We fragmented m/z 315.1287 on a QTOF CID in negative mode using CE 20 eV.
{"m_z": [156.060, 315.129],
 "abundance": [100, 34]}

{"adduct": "[M-H]-", "formula": "C16H20N4OS", "precursor_ion": "C16H19N4OS-", "fragments": "156.060 C6H10N3S-", "smiles": "CC(C)Cc1nnc(NC(=O)NC2Cc3ccccc3C2)s1"}
